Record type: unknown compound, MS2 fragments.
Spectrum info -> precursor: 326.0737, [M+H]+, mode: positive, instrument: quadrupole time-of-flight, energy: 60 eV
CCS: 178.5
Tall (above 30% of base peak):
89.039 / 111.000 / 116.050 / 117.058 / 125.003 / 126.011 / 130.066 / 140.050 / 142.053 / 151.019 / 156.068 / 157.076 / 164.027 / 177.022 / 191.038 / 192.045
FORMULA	C14H16ClN3O2S
SMILES	Cc1c(S(=O)(=O)NC2(C)CC2)cnn1-c1ccc(Cl)cc1
NAME	1-(4-chlorophenyl)-5-methyl-N-(1-methylcyclopropyl)-1H-pyrazole-4-sulfonamide
